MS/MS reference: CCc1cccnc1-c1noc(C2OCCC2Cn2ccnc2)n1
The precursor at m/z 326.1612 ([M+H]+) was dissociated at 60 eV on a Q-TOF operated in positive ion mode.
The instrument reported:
**abundant, over 30%** 106.065 [C7H8N+], 131.061 [C8H7N2+], 133.077 [C8H9N2+]
**less abundant, 5 to 30%** 77.039 [C6H5+], 78.034 [C5H4N+], 79.054, 81.045 [C4H5N2+], 83.049 [C5H7O+], 92.050 [C6H6N+], 97.040 [C4H5N2O+], 104.050 [C7H6N+], 116.050 [C8H6N+], 118.054 [C7H6N2+], 133.064, 148.087 [C8H10N3+], 160.087 [C9H10N3+]
